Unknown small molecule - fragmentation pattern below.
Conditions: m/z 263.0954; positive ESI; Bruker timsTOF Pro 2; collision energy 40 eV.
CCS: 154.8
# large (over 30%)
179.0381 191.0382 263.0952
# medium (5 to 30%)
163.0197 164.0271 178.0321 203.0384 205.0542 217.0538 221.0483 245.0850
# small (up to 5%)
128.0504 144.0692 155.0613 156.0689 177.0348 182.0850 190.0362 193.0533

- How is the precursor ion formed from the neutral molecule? [M+H]+
- Which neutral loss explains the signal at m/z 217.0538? C2H6O
- Molecular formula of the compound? C14H15ClN2O
- Compute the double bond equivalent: 8
- SMILES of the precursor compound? OC1CCCN(c2ccnc3c(Cl)cccc23)C1
